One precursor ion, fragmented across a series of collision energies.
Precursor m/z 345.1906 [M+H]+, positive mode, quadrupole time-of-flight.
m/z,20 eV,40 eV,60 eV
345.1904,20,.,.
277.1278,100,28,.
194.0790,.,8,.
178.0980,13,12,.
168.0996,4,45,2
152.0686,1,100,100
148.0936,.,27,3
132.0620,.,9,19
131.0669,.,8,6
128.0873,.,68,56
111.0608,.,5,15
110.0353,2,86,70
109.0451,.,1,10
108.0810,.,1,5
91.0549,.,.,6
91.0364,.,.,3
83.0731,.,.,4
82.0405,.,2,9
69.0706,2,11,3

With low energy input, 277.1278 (C11H16F3N4O+) is the prominent product ion; with high energy input, 152.0686 (C6H9F3N+) is.
1. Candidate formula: C16H23F3N4O
2. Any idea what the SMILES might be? CC(C1CC1)n1cc(NC(=O)N2CCC(C(F)(F)F)C2(C)C)cn1
